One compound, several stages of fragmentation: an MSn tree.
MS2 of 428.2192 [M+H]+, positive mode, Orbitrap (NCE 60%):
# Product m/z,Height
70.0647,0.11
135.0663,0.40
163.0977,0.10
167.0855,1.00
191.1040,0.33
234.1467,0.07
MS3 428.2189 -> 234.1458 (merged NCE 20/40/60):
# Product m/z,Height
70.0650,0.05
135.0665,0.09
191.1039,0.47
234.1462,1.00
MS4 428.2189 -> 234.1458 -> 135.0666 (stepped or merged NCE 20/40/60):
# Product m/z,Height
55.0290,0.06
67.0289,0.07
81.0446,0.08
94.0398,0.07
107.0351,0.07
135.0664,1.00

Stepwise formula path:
C24H26N7O+ -(C14H10O)-> C10H16N7+
{"formula": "C24H25N7O", "smiles": "CCn1nnc2c(N3CCN(C(=O)Cc4ccc(-c5ccccc5)cc4)CC3)ncnc21"}
